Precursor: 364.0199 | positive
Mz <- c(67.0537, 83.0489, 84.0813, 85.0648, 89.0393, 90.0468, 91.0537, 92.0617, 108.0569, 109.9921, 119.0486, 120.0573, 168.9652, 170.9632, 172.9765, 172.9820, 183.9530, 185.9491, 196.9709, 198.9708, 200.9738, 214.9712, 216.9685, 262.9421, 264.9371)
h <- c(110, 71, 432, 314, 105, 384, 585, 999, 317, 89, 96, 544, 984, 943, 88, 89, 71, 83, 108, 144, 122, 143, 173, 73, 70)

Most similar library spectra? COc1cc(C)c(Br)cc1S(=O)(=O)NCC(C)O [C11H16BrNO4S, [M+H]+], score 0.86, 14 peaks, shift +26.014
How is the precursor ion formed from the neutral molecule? [M+H]+
Deduce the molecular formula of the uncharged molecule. C13H18BrNO4S
What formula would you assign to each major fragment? 168.9652 C7H6Br+; 120.0573 C8H8O+; 92.0617 C7H8+; 91.0537 C7H7+; 90.0468 C7H6+; 85.0648 C5H9O+; 84.0813 C5H10N+; 67.0537 C5H7+
Candidate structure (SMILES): COc1cc(C)c(Br)cc1S(=O)(=O)NCC1CCCO1
MS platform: Bruker timsTOF Pro 2
Energy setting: 40 eV
CCS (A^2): 170.8
